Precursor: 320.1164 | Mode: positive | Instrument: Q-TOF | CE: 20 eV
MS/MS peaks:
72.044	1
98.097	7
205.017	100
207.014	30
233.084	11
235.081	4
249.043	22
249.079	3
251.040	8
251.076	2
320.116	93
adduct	[M+H]+
neutral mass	319.1088
candidate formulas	C16H18ClN3O2 (+1.2 ppm), C11H21ClF3N3S (-1.7 ppm), C12H16F3N5S (+4.0 ppm), C9H12F3N9O (-8.0 ppm); 55 CHNOPSFCl formulas within 10 ppm
formula	C16H18ClN3O2
fragments	249.043 C12H10ClN2O2+, 205.017 C10H6ClN2O+, 98.097 C6H12N+
rdbe	9
groups	amide, benzene ring, morpholine, pyrazole, aryl chloride
smiles	c1(-n2cc(C(=O)N3CCOC(C)(C)C3)cn2)cccc(Cl)c1
